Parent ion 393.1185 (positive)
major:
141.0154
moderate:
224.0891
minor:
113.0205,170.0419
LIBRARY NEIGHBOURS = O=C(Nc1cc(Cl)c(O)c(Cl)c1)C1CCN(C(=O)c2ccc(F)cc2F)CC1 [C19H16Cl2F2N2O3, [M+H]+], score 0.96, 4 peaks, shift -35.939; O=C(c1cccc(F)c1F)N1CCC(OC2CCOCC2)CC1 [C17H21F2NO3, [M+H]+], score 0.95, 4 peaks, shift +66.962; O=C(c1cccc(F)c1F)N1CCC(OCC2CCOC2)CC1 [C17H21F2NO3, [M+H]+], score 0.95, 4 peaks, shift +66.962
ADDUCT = [M+H]+
FORMULA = C20H19ClF2N2O2
GROUPS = amide, benzene ring, piperidine, aryl fluoride, aryl chloride
SMILES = Cc1c(Cl)cccc1NC(=O)C1CCN(C(=O)c2ccc(F)cc2F)CC1
NAME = N-(3-chloro-2-methylphenyl)-1-(2,4-difluorobenzoyl)piperidine-4-carboxamide
INSTRUMENT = Bruker timsTOF Pro 2
COLLISION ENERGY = 40 eV
CCS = 190.2
